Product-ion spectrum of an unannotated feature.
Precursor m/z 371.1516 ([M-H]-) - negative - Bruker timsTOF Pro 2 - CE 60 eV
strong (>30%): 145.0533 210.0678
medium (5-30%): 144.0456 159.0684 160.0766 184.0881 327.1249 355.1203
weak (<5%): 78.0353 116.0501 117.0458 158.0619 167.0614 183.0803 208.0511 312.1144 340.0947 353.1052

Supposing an [M-H]- ion, M works out to 371.1516 + 1.0073 = 372.1589 Da.
Even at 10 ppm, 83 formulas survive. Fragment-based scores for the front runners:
C13H22FN8O2P +0.4 ppm, 99%
C22H20N4O2 +0.7 ppm, 100%
C12H18F2N10O2 +1.7 ppm, 100%
C19H21FN4O3 -2.4 ppm, 98%
C17H21ClN8 +3.0 ppm, 100%
The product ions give C22H20N4O2 and C17H21ClN8 the same support; formula: C22H20N4O2 (+0.7 ppm, RDBE 15).
Explaining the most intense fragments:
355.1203 C21H15N4O2-, loss of CH4
340.0947 C20H12N4O2-, loss of C2H7
327.1249 C20H15N4O-, loss of C2H4O
312.1144 C20H14N3O-, loss of C2H5NO
210.0678 C12H8N3O-, loss of C10H11NO
184.0881 C11H10N3-, loss of C11H9NO2
167.0614 C11H7N2-, loss of C11H12N2O2
160.0766 C10H10NO-, loss of C12H9N3O
144.0456 C9H6NO-, loss of C13H13N3O
Suggested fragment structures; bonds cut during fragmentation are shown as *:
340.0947 *C1(*)C(=O)Nc2ccc(C(=O)Nc3ccc(Nc4ccncc4)cc3)cc21
210.0678 *C(=O)Nc1ccc(Nc2ccncc2)cc1
184.0881 *Nc1ccc(Nc2ccncc2)cc1
167.0614 *c1ccc(Nc2ccncc2)cc1
Candidate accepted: CC1(C)C(=O)Nc2ccc(C(=O)Nc3ccc(Nc4ccncc4)cc3)cc21, C22H20N4O2.
